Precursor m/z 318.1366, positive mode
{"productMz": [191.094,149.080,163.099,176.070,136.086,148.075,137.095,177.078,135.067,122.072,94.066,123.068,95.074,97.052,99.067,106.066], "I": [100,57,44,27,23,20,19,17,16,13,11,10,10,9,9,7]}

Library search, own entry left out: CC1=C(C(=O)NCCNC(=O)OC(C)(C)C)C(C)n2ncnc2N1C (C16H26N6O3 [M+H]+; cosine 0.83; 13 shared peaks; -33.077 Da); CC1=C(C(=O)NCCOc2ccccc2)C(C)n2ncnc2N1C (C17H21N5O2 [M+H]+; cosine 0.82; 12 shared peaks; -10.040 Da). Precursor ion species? [M+H]+. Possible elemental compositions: C15H16FN5O2 (+1.6 ppm), C9H18F3N5O4 (-5.6 ppm), C12H20FN5O2S (-9.0 ppm), C13H15F4N5 (+9.4 ppm); 43 CHNOPSFCl formulas within 10 ppm. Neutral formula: C15H16FN5O2. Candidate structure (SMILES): CC1=C(C(=O)Nc2ccc(O)cc2F)C(C)n2ncnc2N1C. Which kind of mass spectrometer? Bruker timsTOF Pro 2. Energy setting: 40 eV. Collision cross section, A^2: 178.2.
